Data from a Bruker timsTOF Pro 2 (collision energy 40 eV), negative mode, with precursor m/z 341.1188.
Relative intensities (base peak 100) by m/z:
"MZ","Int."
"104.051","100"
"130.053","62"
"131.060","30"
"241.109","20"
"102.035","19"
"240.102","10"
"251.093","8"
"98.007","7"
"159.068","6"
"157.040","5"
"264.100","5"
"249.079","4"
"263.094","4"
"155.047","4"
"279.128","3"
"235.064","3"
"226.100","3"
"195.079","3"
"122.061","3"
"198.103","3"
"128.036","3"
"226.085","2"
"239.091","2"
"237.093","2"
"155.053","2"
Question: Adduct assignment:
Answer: [M-H]-
Question: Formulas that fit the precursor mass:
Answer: C16H18N6OS (-0.6 ppm), C10H20ClF5N4O (+4.4 ppm), C15H22F4O2S (-4.6 ppm), C9H23N6O4PS (+6.3 ppm), C20H22O3S (-8.4 ppm); 72 CHNOPSFCl formulas within 10 ppm
Question: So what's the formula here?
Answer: C16H18N6OS
Question: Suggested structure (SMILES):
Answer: c1cc(CC(=O)NC(C)(C)c2ncc(C)s2)ccc1-n1cnnn1
